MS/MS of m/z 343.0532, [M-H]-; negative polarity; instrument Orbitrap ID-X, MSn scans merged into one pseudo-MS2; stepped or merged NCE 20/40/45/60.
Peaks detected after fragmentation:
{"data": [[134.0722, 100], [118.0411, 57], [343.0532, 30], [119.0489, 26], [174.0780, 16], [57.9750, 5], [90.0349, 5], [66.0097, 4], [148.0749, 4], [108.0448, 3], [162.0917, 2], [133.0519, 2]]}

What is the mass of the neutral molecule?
344.0611
Formula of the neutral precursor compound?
C15H13ClN6S
Main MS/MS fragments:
90.0349 C6H4N-
Going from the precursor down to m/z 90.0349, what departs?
C9H8ClN5S
Rings/DBs:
12
Give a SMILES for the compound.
c12nnc(-c3cc(C(C)C)[nH]n3)n1nc(-c1ccccc1Cl)s2
